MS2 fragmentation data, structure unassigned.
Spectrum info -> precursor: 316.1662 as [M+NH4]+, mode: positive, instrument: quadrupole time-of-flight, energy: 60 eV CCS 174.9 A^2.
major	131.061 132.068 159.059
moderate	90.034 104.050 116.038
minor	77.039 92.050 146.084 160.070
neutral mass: 298.1317
precursor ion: C17H22N3O3+
fragments: 146.084 C9H10N2+; 132.068 C8H8N2+; 131.061 C8H7N2+; 116.038 C7H4N2+; 104.050 C7H6N+; 90.034 C6H4N+
diagnostic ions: 77.039 = phenyl
formula: C17H18N2O3
smiles: C1CN(c2ccc(CNCc3cccc(O)c3)cc2)C(=O)O1
